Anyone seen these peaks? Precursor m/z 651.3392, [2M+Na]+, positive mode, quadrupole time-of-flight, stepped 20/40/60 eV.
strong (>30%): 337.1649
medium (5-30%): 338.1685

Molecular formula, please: C17H22N4O2.
